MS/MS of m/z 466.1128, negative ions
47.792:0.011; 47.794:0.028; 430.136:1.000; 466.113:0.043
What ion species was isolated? [M+Cl]-
So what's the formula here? C20H19F6N3O
Which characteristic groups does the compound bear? amide, tertiary amine, aniline nitrogen, benzene ring, piperazine, trifluoromethyl
Structural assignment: O=C(CN1CCN(c2ccccc2)CC1)Nc1cc(C(F)(F)F)cc(C(F)(F)F)c1
MS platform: Orbitrap ID-X
CE: NCE 15
